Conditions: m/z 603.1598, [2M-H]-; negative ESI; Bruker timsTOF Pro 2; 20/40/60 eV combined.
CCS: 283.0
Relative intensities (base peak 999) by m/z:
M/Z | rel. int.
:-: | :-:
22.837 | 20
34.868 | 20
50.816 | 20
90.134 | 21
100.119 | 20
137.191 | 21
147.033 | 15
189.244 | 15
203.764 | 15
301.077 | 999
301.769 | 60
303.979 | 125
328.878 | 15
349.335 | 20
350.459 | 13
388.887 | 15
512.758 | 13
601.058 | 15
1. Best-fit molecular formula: C14H14N4O2S
2. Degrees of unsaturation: 10
3. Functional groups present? aniline nitrogen; nitrile; sulfonamide; benzene ring; pyrazole
4. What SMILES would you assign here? Cc1n[nH]c(C)c1S(=O)(=O)N1CCc2ccc(C#N)cc21
